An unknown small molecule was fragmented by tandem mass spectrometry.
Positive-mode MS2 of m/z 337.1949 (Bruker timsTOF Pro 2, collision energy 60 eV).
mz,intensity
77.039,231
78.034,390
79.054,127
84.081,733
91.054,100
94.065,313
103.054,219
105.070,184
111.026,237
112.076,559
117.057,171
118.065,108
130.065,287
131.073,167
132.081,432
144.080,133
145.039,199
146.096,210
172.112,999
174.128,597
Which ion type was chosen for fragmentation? [M+H]+
Chemical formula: C18H28N2O2S
Report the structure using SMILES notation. CC(C)(C)CC(=O)N1CCC(C(=O)NCCc2cccs2)CC1
